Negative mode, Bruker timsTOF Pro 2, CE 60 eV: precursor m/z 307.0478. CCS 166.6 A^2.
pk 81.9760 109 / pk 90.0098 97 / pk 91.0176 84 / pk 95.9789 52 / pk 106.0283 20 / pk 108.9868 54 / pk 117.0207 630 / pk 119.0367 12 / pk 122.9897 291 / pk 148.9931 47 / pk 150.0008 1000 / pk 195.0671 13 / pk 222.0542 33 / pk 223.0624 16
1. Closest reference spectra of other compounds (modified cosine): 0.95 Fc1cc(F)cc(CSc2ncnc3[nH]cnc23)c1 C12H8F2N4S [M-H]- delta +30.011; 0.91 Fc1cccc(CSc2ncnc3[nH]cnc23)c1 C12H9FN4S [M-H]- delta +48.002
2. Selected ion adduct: [M-H]-
3. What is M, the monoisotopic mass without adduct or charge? 308.0543
4. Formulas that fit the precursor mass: C9H13ClF4N2O3 (0.0 ppm), C13H10F2N4OS (+2.4 ppm), C7H18ClN2O7P (+3.4 ppm); 71 CHNOPSFCl formulas within 10 ppm
5. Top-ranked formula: C13H10F2N4OS
6. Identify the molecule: 6-({[4-(difluoromethoxy)phenyl]methyl}sulfanyl)-9H-purine
7. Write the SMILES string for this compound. FC(F)Oc1ccc(CSc2ncnc3[nH]cnc23)cc1
